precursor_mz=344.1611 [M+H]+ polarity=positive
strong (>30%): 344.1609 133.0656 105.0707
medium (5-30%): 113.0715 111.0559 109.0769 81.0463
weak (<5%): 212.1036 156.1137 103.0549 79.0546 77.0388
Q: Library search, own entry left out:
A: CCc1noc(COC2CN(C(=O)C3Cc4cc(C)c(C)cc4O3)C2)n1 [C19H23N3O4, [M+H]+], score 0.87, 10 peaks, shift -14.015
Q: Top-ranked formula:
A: C18H21N3O4
Q: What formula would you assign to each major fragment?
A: 133.0656 C9H9O+, 105.0707 C8H9+, 81.0463 C4H5N2+
Q: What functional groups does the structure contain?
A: amide; benzene ring
Q: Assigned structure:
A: CCc1noc(COC2CN(C(=O)C3Cc4cccc(C)c4O3)C2)n1
Q: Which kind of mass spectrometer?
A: Bruker timsTOF Pro 2
Q: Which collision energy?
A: 20/40/60 eV combined
Q: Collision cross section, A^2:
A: 171.3
